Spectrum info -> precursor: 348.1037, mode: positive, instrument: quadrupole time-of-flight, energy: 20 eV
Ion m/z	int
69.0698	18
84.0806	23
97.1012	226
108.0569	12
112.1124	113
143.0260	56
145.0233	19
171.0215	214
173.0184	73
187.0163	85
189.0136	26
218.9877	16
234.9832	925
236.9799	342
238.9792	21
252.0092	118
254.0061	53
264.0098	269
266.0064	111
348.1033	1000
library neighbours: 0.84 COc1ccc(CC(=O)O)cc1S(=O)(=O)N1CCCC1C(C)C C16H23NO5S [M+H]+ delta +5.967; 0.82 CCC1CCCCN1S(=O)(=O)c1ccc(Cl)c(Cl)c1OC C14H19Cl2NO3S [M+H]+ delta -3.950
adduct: [M+H]+
candidate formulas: C15H22ClNO4S (+1.8 ppm), C16H18ClN5S (-2.1 ppm), C11H15F2N7O2S (-3.4 ppm), C14H11F2N7O2 (+6.3 ppm), C19H13F4NO (+8.9 ppm); 85 CHNOPSFCl formulas within 10 ppm
formula: C15H22ClNO4S
groups: methoxy; sulfonamide; benzene ring; piperidine; aryl chloride
smiles: CCC1CCCCN1S(=O)(=O)c1cc(OC)c(Cl)cc1OC
